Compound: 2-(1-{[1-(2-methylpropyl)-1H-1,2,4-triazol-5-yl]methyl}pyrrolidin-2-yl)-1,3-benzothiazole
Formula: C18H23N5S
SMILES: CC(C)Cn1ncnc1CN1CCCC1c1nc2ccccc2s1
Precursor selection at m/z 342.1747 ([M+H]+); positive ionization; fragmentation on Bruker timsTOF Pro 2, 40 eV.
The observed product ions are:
strong (>30%): 188.0533 [C11H10NS+] 217.0800 [C12H13N2S+] 136.0221 [C7H6NS+]
medium (5-30%): 82.0660 [C5H8N+] 186.0378 [C11H8NS+]
weak (<5%): 207.1611 [C11H19N4+] 176.0536 [C10H10NS+] 173.0297 [C10H7NS+] 200.0530 [C12H10NS+] 162.0369 [C9H8NS+] 175.0459 [C10H9NS+] 174.0372 [C10H8NS+]
